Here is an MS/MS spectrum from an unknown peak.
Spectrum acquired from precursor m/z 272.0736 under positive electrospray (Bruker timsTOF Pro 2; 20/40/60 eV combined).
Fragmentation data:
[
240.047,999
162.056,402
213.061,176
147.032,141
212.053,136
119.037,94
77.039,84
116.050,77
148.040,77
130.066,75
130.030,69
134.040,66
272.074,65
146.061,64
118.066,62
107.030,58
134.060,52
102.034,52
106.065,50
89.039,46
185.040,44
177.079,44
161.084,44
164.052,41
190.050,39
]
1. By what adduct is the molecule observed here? [M+H]+
2. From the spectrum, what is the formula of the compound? C12H11F2NO4
3. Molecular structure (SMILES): COC(=O)c1cc2c(OC(F)F)c(OC)ccc2[nH]1
